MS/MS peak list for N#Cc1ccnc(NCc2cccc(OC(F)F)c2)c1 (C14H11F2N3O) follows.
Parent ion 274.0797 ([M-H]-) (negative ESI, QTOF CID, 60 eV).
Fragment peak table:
75.025 419 C6H3-
89.014 405 C5HN2-
91.030 324 C5H3N2-
91.032 413
93.034 395 C6H5O-
95.031 300
103.030 440 C6H3N2-
103.033 362
116.025 999 C6H2N3-
116.028 437
118.030 409 C7H4NO-
118.041 775 C6H4N3-
118.045 337
120.044 325 C7H6NO-
189.044 326 C13H5N2-
189.048 494
Ion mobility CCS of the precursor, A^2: 160.9
